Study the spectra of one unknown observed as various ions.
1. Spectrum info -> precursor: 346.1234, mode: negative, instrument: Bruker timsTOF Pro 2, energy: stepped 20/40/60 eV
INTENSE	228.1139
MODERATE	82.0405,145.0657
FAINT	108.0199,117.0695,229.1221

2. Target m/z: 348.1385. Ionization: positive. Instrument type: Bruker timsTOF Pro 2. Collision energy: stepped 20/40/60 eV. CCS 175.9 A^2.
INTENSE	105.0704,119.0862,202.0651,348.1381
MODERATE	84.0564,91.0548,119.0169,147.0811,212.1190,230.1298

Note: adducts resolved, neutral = 347.1307 from 346.1234 as [M-H]-, 347.1312 from 348.1385 as [M+H]+.
- Which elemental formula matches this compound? C17H21N3O3S
- Note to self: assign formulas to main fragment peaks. from the [M+H]+ precursor, 230.1298 C13H16N3O+, 119.0862 C9H11+, 119.0169 C4H7O2S+, 105.0704 C8H9+, 84.0564 C3H6N3+
- Best-matching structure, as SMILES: Cc1cccc(CCC(=O)Nc2ccnn2C2CCS(=O)(=O)C2)c1
